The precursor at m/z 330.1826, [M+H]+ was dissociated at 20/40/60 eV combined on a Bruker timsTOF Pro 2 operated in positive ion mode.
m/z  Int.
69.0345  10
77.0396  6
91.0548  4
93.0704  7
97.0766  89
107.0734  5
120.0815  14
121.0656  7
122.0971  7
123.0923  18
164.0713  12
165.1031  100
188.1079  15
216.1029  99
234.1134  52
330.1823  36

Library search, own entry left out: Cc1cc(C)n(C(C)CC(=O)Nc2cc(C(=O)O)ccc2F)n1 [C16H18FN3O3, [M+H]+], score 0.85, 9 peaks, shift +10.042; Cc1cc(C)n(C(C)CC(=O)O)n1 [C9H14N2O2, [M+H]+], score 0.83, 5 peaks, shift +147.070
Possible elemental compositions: C18H23N3O3 (+4.2 ppm), C10H27N5O5S (+6.2 ppm), C13H24ClN7O (+6.8 ppm), C12H24N7O2P (+7.3 ppm); 34 CHNOPSFCl formulas within 10 ppm
Suggest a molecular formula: C18H23N3O3
Proposed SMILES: Cc1cc(C)n(C(C)CC(=O)Nc2cc(C(=O)O)c(C)cc2C)n1
